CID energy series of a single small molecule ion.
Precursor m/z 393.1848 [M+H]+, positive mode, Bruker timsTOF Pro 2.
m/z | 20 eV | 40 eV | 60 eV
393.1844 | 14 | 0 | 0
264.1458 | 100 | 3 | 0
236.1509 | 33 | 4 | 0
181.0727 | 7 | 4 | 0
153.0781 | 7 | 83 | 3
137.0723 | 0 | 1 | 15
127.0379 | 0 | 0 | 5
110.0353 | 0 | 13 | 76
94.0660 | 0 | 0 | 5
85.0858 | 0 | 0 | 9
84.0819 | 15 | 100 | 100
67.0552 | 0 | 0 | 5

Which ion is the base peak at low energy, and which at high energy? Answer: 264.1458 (C12H18N5O2+) and 84.0819 (C5H10N+), respectively.
Assign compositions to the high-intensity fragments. 264.1458 C12H18N5O2+, 236.1509 C11H18N5O+, 110.0353 C4H4N3O+, 84.0819 C5H10N+. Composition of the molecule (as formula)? C18H22F2N6O2. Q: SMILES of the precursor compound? Cc1c(C(=O)N(C)CC(=O)Nc2cc(F)cc(F)c2)nnn1C1CCNCC1.
